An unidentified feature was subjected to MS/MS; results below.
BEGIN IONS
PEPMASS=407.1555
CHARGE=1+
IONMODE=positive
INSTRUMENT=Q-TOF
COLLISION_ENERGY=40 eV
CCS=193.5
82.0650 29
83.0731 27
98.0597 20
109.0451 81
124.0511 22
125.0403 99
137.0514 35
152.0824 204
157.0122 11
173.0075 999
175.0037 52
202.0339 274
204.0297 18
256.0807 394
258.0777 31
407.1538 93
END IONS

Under [M+H]+, neutral M equals 407.1555 - 1.0073 = 406.1482 Da.
Accurate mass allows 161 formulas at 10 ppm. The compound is C19H23FN4O3S (+1.8 ppm, 10 rings plus double bonds).
The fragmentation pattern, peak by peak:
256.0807 C12H15FNO2S+, loss of C7H9N3O
202.0339 C8H9FNO2S+, loss of C11H15N3O
173.0075 C7H6FO2S+, loss of C12H18N4O
152.0824 C7H10N3O+, loss of C12H14FNO2S
109.0451 C7H6F+, loss of C12H18N4O3S; fluorobenzyl
All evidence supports C19H23FN4O3S with the connectivity n1(C2CCCN(S(=O)(=O)c3ccc(C)cc3F)C2)ncc(N2CCC2)cc1=O.
